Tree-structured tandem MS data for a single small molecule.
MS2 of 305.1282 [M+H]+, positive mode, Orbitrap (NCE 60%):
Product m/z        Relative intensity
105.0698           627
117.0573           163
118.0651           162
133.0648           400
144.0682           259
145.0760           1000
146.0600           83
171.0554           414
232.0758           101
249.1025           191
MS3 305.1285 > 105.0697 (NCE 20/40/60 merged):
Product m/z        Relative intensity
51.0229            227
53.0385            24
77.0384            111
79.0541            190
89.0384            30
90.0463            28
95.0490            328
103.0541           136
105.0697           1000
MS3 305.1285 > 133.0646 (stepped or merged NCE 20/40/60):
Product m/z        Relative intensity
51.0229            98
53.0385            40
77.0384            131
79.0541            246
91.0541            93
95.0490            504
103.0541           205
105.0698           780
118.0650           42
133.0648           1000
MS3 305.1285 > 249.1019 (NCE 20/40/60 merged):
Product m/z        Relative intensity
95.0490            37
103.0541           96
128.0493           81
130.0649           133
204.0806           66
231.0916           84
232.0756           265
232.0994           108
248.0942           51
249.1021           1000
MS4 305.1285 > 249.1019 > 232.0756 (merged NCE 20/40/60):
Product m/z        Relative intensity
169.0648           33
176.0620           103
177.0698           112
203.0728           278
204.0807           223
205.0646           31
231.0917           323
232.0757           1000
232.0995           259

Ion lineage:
C19H17N2O2+ -(C11H8N2O2)-> C8H9+
C19H17N2O2+ -(C10H8N2O)-> C9H9O+
C19H17N2O2+ -(C3H4O)-> C16H13N2O+ -(H3N)-> C16H10NO+
formula: C19H16N2O2
smiles: O=C(Nc1cnc2ccccc2c1)C1CCOc2ccccc21
